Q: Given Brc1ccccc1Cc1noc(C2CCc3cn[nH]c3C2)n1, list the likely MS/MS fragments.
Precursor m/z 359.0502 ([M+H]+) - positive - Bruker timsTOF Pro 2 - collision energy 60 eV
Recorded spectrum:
**above 30% of base peak** 168.965 [C7H6Br+]; 90.047 [C7H6+]; 121.076 [C7H9N2+]; 94.065 [C6H8N+]; 89.039 [C7H5+]; 132.068 [C8H8N2+]
**5-30%** 77.039 [C6H5+]; 104.049 [C7H6N+]; 80.050 [C5H6N+]; 81.045 [C4H5N2+]; 131.061 [C8H7N2+]; 106.052 [C6H6N2+]; 81.057; 67.055; 119.061 [C7H7N2+]
